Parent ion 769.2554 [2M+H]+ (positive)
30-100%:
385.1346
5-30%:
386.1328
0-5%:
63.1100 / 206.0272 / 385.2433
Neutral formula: C19H20N4O3S
Elemental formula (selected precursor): C38H41N8O6S2+
From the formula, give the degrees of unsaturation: 12
Annotation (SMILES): CCS(=O)(=O)c1cccc(C(=O)Nc2cccc(-c3nnc(C)n3C)c2)c1
Can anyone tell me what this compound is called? N-[3-(4,5-dimethyl-4H-1,2,4-triazol-3-yl)phenyl]-3-(ethanesulfonyl)benzamide
Which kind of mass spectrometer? Bruker timsTOF Pro 2
Which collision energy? 60 eV
CCS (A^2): 260.5
